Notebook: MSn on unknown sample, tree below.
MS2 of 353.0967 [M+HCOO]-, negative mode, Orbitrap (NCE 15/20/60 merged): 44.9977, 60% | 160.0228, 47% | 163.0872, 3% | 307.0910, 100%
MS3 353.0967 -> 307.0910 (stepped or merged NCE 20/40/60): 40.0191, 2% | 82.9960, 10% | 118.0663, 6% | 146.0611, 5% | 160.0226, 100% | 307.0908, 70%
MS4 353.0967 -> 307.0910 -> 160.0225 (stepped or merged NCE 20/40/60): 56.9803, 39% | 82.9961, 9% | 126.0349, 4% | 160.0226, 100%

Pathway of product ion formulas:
C19H17N2O3S- -(CH2O2)-> C18H15N2OS- -(C9H9NO)-> C9H6NS-
Q: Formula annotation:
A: C18H16N2OS
Q: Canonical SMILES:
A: CC(NC(=O)c1ccc(-c2cccs2)nc1)c1ccccc1
Q: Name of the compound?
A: N-(1-PHENYLETHYL)-6-(THIOPHEN-2-YL)PYRIDINE-3-CARBOXAMIDE
